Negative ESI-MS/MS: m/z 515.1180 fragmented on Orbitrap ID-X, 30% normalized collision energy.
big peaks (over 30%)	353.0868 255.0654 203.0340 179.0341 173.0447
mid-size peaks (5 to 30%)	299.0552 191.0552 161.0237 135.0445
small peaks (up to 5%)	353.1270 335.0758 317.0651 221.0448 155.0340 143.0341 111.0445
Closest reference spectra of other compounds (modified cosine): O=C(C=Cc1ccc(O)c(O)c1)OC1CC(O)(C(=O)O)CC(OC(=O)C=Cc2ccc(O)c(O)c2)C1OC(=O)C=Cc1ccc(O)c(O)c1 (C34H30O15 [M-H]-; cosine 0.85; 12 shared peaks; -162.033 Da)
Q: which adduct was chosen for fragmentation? [M-H]-
Which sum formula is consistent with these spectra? C25H24O12
Which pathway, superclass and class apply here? Shikimates and Phenylpropanoids; Phenylpropanoids (C6-C3)
Putative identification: 1,4-Dicaffeoylquinic acid
What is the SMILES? c1c(C=CC(=O)OC2(C(=O)O)CC(O)C(OC(=O)C=Cc3ccc(O)c(O)c3)C(O)C2)ccc(O)c1O
Family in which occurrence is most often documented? Asteraceae
